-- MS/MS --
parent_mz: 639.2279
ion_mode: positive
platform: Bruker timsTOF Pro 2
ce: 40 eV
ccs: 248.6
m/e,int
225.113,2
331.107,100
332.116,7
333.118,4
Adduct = [2M+Na]+
Formula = C15H20N2O3S
Precursor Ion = C30H40N4NaO6S2+
